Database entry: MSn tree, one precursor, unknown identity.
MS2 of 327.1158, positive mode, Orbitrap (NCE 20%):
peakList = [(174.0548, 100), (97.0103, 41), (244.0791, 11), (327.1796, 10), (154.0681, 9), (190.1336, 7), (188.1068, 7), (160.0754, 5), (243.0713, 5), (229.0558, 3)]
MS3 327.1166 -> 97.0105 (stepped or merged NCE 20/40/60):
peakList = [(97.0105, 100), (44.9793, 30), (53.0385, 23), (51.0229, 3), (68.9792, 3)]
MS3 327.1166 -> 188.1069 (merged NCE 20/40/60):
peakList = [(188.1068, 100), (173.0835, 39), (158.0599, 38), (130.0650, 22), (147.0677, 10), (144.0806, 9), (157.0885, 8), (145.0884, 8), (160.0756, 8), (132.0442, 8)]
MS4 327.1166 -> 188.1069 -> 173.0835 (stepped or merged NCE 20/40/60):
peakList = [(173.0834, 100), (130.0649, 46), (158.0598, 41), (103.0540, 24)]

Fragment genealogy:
C18H19N2O2S+ -(C13H14N2O2)-> C5H5S+
Name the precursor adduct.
[M+H]+
Which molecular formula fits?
C18H18N2O2S
What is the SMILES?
COc1ccc2cc(C(=O)N(Cc3ccsc3)C3CC3)[nH]c2c1
